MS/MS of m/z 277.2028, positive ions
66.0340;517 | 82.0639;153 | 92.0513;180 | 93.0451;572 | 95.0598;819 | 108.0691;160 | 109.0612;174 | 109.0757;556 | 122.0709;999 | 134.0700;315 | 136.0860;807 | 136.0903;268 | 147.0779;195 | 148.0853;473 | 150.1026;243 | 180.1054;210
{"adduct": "[M+H]+", "neutral_mass": "276.1950", "formula": "C15H24N4O", "precursor_ion": "C15H25N4O+", "fragments": "136.0860 C7H10N3+, 122.0709 C6H8N3+, 95.0598 C5H7N2+", "smiles": "Cc1cc(N2CCOC(CN(C)CC3CC3)C2)ncn1", "instrument": "Bruker timsTOF Pro 2", "collision_energy": "60 eV", "ccs": "161.4"}
